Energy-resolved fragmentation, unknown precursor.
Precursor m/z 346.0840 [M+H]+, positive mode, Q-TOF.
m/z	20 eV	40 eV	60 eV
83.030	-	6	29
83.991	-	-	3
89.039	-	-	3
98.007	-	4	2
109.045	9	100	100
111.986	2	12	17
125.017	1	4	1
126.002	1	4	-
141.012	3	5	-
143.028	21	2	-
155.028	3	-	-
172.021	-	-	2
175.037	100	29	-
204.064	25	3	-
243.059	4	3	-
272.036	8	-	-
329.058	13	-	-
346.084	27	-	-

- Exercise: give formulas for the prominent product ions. 329.058 C14H12F3N2O2S+; 204.064 C9H9F3NO+; 175.037 C8H6F3O+; 143.028 C5H7N2OS+; 111.986 C4H2NOS+
- Proposed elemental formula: C14H14F3N3O2S
- Enter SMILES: CN(Cc1ccccc1OC(F)(F)F)C(=O)c1csc(CN)n1
